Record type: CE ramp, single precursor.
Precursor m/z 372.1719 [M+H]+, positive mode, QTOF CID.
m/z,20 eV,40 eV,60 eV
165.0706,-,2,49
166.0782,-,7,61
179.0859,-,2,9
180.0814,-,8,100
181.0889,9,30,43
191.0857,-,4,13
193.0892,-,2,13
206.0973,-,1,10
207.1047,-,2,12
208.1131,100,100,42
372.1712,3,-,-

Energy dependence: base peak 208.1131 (C15H14N+) at low CE -> 180.0814 (C13H10N+) at high CE.
Fragments: 208.1131 C15H14N+, 207.1047 C15H13N+, 193.0892 C14H11N+, 191.0857 C15H11+, 181.0889 C13H11N+, 180.0814 C13H10N+, 166.0782 C13H10+, 165.0706 C13H9+
Formula: C23H21N3O2
Smiles: CC(Nc1ccc2c(c1)Cc1ccccc1-2)C(=O)Nc1ccc(C(N)=O)cc1
